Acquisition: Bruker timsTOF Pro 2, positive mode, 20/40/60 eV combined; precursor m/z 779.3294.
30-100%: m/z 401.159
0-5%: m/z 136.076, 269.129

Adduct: [2M+Na]+
Formula: C21H22N4O3
Groups: amide; methoxy; aniline nitrogen; benzene ring
Smiles: COc1cccc(NC(=O)CN(Cc2nc(C3CC3)no2)c2ccccc2)c1
